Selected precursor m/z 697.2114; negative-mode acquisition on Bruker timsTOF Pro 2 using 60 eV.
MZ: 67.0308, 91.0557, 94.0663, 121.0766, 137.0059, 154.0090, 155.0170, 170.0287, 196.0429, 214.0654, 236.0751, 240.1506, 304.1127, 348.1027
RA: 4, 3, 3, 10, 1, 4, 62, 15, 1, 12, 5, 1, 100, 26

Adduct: [2M-H]-
Neutral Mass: 349.1096
Formula: C16H19N3O4S
Groups: carboxylic acid; sulfonamide; benzene ring; piperidine; pyrazole
Smiles: Cc1ccccc1S(=O)(=O)N1CCCC(n2cc(C(=O)O)cn2)C1
